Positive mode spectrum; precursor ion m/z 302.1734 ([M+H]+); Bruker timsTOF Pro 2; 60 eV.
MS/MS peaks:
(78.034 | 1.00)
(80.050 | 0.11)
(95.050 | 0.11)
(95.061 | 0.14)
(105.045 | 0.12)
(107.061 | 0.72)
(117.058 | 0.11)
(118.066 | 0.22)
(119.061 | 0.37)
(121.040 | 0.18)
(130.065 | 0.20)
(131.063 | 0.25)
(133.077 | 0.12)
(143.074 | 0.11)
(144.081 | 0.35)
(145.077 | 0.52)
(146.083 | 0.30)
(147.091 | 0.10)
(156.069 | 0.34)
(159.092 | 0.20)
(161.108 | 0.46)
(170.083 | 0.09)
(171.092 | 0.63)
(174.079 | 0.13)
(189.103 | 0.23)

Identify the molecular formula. C14H19N7O. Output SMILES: CC1CN(c2ccccn2)CC1C(=O)NCc1nnnn1C.
